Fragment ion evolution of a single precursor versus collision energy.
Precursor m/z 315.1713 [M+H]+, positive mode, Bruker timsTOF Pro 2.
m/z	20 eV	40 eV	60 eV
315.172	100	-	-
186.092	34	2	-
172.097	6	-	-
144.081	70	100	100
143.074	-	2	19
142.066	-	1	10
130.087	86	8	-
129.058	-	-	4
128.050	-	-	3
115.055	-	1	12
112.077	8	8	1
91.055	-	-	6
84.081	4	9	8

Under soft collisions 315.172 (C18H23N2O3+) leads; under hard collisions 144.081 (C10H10N+) leads.
Question: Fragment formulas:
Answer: 186.092 C12H12NO+, 144.081 C10H10N+, 143.074 C10H9N+, 130.087 C6H12NO2+, 115.055 C9H7+
Question: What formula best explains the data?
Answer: C18H22N2O3
Question: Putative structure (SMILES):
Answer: Cc1cccc2c(CCC(=O)N3CCC(C)(C(=O)O)C3)c[nH]c12
